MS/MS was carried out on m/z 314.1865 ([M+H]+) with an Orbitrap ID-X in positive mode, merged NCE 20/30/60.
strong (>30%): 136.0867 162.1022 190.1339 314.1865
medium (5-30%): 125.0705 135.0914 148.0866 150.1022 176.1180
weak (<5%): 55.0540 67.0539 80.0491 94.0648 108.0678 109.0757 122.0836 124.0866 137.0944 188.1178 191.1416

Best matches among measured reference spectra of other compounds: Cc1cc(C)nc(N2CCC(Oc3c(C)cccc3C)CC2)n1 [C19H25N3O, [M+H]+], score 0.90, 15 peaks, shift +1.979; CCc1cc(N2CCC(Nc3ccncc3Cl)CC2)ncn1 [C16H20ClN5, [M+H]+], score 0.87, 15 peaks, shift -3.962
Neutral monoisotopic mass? 313.1790
Which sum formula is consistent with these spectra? C18H23N3O2
Which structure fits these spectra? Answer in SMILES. COc1ccc(OC2CCN(c3ncc(C)c(C)n3)CC2)cc1
